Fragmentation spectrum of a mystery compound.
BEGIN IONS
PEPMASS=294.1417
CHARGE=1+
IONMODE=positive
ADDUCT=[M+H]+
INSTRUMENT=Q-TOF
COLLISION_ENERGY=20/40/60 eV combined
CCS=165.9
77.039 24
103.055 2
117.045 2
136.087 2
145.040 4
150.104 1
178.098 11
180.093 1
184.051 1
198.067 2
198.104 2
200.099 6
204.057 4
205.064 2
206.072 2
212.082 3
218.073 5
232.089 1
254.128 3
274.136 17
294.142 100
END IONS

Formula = C15H17F2N3O
Smiles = CC1(C)CCc2nnc(C(F)(F)Oc3ccccc3)n2C1
